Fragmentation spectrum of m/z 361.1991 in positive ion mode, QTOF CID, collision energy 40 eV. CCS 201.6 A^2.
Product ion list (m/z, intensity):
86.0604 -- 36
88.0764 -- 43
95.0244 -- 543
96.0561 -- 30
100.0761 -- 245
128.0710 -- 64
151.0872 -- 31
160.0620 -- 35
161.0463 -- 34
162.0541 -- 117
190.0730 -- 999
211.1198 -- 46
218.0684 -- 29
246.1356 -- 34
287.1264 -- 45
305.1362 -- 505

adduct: [M+H]+
neutral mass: 360.1910
precursor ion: C17H25N6O3+
fragments: 305.1362 C13H17N6O3+, 287.1264 C13H15N6O2+, 211.1198 C9H15N4O2+, 190.0730 C8H8N5O+, 128.0710 C6H10NO2+, 100.0761 C5H10NO+, 95.0244 C4H3N2O+, 88.0764 C4H10NO+
diagnostic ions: 100.0761 = methylene-morpholinium
formula: C17H24N6O3
rdbe: 9
groups: amide, morpholine, pyrazole
smiles: n1(CC(=O)N2CCOCC2)cc(NC(=O)c2cnn(C(C)(C)C)c2)cn1
